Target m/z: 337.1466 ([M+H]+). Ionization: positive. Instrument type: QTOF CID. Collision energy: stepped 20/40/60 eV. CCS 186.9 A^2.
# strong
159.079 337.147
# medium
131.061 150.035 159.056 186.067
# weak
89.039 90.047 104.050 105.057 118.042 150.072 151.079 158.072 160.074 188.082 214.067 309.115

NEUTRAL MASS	336.1386
PRECURSOR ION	C19H18FN4O+
FRAGMENTS	309.115 C17H14FN4O+; 186.067 C10H8N3O+; 160.074 C10H10NO+; 159.079 C11H11O+; 150.035 C8H5FNO+; 104.050 C7H6N+; 89.039 C7H5+
NEUTRAL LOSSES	C2H4 (ethylene) to 309.115
FORMULA	C19H17FN4O
RDBE	13
GROUPS	amide, benzene ring, aryl fluoride
SMILES	Cc1cc(C(=O)N2CCCc3ccc(F)cc32)ccc1-n1cncn1
